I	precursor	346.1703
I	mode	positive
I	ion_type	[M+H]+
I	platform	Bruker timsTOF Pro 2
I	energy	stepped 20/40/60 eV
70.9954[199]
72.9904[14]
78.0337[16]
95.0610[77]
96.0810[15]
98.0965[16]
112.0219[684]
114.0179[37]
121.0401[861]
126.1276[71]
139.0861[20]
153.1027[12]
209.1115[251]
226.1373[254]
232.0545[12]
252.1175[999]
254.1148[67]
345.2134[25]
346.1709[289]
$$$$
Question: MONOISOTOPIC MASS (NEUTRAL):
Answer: 345.1623
Question: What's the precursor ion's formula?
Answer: C17H24N5OS+
Question: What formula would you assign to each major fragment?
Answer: 252.1175 C12H18N3OS+, 226.1373 C11H20N3S+, 209.1115 C11H17N2S+, 121.0401 C6H5N2O+, 112.0219 C5H6NS+, 95.0610 C5H7N2+
Question: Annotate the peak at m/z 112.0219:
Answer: C5H6NS+
Question: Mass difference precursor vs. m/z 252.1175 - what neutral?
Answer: C5H6N2
Question: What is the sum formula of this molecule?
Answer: C17H23N5OS
Question: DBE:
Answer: 9
Question: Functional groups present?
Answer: tertiary amine; urea; pyridine; piperidine; thiazole
Question: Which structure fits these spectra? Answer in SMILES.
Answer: N(C(=O)NCC1CCN(Cc2csc(C)n2)CC1)c1cccnc1
